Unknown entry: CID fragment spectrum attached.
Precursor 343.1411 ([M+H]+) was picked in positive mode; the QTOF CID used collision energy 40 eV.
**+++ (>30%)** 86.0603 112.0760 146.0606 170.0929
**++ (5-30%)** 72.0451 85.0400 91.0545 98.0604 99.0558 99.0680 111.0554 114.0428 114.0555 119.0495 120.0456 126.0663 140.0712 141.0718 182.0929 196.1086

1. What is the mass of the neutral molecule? 342.1328
2. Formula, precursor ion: C17H19N4O4+
3. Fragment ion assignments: 170.0929 C7H12N3O2+, 146.0606 C9H8NO+, 86.0603 C4H8NO+
4. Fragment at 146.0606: C9H8NO+
5. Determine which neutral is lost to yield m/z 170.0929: C10H7NO2
6. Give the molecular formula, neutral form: C17H18N4O4
7. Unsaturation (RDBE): 11
8. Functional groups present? amide, nitrile, benzene ring, morpholine
9. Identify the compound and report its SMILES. n1nc(C)oc1C1CN(C(=O)C(C)Oc2ccccc2C#N)CCO1
